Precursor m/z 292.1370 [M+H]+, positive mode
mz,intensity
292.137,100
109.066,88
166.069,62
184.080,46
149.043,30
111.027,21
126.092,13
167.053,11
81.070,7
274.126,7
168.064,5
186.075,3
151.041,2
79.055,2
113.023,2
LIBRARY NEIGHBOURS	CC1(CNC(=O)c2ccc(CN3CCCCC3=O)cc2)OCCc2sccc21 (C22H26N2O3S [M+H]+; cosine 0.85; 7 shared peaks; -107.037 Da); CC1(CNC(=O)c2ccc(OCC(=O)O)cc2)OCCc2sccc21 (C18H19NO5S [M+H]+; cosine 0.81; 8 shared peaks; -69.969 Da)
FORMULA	C16H21NO2S
FRAGMENTS	184.080 C9H14NOS+, 166.069 C9H12NS+, 109.066 C7H9O+
RDBE	7
SMILES	CC1(CNC(=O)C2C3CCCC32)OCCc2sccc21
INSTRUMENT	Bruker timsTOF Pro 2
COLLISION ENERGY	20 eV
CCS	166.2
